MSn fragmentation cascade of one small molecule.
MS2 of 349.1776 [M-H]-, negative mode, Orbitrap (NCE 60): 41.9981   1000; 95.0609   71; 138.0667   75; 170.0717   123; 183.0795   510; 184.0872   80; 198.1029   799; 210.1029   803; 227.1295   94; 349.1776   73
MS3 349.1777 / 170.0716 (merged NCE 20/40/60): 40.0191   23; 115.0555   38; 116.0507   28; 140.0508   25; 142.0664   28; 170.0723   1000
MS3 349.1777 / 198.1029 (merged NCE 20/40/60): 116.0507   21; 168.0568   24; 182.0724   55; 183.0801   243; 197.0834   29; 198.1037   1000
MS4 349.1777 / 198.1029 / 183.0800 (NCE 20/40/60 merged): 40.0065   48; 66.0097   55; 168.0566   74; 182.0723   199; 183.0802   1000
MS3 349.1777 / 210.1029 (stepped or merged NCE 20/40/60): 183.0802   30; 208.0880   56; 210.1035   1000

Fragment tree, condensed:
C19H21N6O-, minus C9H13N3O gives C10H8N3-
C19H21N6O-, minus C7H9N3O gives C12H12N3-, minus CH3 gives C11H9N3-
C19H21N6O-, minus C6H9N3O gives C13H12N3-
{"formula": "C19H22N6O", "smiles": "Cc1cc(C(=O)N2CCC(c3nc(-c4ccccc4)n[nH]3)CC2)nn1C"}
